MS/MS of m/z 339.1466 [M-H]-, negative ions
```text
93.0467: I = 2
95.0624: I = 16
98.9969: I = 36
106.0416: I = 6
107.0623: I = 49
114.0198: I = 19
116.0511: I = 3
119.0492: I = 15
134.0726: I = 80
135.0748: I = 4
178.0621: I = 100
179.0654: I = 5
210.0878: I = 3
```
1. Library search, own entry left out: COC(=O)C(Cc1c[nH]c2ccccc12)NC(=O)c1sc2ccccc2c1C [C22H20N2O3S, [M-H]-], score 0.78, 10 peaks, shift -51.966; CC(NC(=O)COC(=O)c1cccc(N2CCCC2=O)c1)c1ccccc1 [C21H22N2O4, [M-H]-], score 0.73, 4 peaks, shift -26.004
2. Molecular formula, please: C18H20N4O3
3. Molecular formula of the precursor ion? C18H19N4O3-
4. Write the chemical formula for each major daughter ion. 178.0621 C8H8N3O2-; 134.0726 C7H8N3-; 114.0198 C4H4NO3-; 107.0623 C6H7N2-; 95.0624 C5H7N2-
5. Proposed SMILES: c1(C(=O)NC(Cc2c[nH]c3ccccc23)C(=O)OC)cc(C)nn1C
6. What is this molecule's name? methyl 2-[(1,3-dimethyl-1H-pyrazol-5-yl)formamido]-3-(1H-indol-3-yl)propanoate
7. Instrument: Bruker timsTOF Pro 2
8. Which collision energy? 40 eV
9. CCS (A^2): 181.4
